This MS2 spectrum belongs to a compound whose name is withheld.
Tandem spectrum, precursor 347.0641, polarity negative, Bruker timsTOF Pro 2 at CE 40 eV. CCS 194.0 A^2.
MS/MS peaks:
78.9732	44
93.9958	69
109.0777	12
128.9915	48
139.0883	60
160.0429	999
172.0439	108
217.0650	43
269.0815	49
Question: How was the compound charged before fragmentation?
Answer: [M-H]-
Question: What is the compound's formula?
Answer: C14H18ClFN2O3S
Question: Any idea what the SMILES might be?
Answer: CS(=O)(=O)NC1CCCC1CNC(=O)c1ccc(F)cc1Cl
